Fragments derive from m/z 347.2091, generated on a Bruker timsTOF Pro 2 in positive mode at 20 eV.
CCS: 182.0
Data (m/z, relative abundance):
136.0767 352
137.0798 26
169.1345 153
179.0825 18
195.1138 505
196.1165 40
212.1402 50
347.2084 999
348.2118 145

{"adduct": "[M+H]+", "neutral_mass": "346.2005", "candidate_formulas": "C18H26N4O3 (+3.8 ppm), C18H34O2S2 (+5.2 ppm), C15H28ClFN6 (-8.6 ppm); 28 CHNOPSFCl formulas within 10 ppm", "formula": "C18H26N4O3", "precursor_ion": "C18H27N4O3+", "groups": "lactam; methoxy; urea; pyridine; piperidine", "smiles": "n1ccc(C(C)NC(=O)N2CCC(N3CCCC3=O)CC2)c(OC)c1", "name": "N-[1-(3-methoxypyridin-4-yl)ethyl]-4-(2-oxopyrrolidin-1-yl)piperidine-1-carboxamide"}
